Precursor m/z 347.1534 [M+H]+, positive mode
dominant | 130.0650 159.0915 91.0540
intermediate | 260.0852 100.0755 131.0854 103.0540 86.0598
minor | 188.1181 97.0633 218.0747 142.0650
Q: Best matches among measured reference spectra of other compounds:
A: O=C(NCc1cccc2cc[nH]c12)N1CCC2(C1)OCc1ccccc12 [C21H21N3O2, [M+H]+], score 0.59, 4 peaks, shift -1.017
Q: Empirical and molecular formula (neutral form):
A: C17H22N4O2S
Q: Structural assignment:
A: c1ccccc1CCc1nnc(SCC(=O)N2CCOCC2)n1C
Q: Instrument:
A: Orbitrap ID-X
Q: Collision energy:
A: NCE 60%
